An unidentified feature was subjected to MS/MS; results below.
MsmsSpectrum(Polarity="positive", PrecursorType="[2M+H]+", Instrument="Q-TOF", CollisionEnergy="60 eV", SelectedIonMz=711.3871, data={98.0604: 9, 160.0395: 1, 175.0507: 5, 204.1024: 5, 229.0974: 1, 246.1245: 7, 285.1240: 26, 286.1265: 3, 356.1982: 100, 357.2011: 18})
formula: C20H25N3O3
smiles: O=C(c1ccc(OCc2noc(C3CCCCC3)n2)cc1)N1CCCC1
